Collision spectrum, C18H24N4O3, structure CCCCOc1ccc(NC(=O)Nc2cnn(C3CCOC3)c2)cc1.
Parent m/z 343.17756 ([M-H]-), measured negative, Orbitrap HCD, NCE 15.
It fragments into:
- intense [above 30% of base peak]: 107.03673 / 108.01939 / 152.08164 / 164.10663
- moderate [5-30%]: 178.06068 / 196.07111 / 343.17508
- faint [below 5%]: 114.05488
